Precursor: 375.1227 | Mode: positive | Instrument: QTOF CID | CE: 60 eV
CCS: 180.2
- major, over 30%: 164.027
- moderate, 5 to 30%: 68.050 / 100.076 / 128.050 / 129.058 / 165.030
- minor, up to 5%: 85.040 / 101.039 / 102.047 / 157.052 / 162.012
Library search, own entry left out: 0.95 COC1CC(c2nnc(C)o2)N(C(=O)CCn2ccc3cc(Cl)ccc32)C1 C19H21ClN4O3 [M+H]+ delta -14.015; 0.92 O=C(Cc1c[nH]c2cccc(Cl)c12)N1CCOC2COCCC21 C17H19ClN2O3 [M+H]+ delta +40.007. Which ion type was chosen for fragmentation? [M+H]+. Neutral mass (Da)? 374.1146. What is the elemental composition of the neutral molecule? C18H19ClN4O3. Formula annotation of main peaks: 164.027 C9H7ClN+, 129.058 C9H7N+, 100.076 C5H10NO+. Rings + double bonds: 11. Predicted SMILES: COC1CC(c2nnc(C)o2)N(C(=O)Cc2c[nH]c3ccc(Cl)cc23)C1.
